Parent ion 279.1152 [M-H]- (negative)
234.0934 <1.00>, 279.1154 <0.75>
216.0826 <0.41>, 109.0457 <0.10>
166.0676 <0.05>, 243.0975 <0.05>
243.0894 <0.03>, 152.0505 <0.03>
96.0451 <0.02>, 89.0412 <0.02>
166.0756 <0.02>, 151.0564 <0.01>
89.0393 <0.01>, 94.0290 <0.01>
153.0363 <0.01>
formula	C14H17FN2O3
groups	amide; alcohol; benzene ring; piperidine; aryl fluoride
smiles	OC1(C(N)=O)CCCN(C(=O)c2cc(C)cc(F)c2)C1
instrument	Bruker timsTOF Pro 2
collision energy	stepped 20/40/60 eV
ccs	163.5
